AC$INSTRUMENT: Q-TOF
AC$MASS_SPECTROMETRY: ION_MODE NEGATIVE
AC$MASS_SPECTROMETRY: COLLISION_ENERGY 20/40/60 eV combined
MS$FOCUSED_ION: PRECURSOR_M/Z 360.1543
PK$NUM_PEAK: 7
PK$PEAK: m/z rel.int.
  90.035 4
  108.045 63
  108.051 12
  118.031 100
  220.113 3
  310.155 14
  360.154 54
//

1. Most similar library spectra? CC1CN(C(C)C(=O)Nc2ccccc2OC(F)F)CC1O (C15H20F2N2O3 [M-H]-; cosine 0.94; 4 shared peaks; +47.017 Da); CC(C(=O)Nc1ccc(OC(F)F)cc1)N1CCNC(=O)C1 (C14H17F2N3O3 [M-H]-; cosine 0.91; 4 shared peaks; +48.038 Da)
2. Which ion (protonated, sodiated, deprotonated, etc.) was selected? [M-H]-
3. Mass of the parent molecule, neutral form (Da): 361.1602
4. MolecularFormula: C19H21F2N3O2
5. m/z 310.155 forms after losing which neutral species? CF2
6. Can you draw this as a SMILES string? c1cccc(N2CCN(CC(=O)Nc3ccccc3OC(F)F)CC2)c1
